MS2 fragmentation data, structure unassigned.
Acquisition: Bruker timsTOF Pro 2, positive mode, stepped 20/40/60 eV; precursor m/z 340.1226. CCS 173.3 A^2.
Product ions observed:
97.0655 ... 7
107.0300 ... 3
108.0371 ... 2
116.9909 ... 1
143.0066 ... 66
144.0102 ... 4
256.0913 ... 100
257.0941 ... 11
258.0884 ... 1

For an [M+H]+ ion, the uncharged species has mass 340.1226 - 1.0073 = 339.1153 Da.
Mass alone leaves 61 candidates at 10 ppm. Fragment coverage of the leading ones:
C11H16F3N5O4 -0.3 ppm, 100%
C16H19ClFN3O2 +1.0 ppm, 99%
C15H19FN3O3P +1.5 ppm, 100%
C12H20F2N3O4P -1.8 ppm, 100%
C13H20ClF2N3O3 -2.4 ppm, 100%
Tie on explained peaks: C16H19ClFN3O2 vs C11H16F3N5O4. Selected C16H19ClFN3O2 at +1.0 ppm, RDBE 8.
Which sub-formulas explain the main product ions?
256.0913 C13H16ClFNO+, loss of C3H4N2O
143.0066 C7H5ClF+, loss of C9H15N3O2
107.0300 C7H4F+, loss of C9H16ClN3O2
97.0655 C6H9O+, loss of C10H11ClFN3O
Possible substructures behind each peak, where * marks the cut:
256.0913 *C(NCc1cccc(Cl)c1F)C1CCOCC1
143.0066 *Cc1cccc(Cl)c1F
107.0300 *Cc1cccc(*)c1F
97.0655 *C(*)C1CCOCC1
Conclusion: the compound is Cc1noc(C(NCc2cccc(Cl)c2F)C2CCOCC2)n1, formula C16H19ClFN3O2.
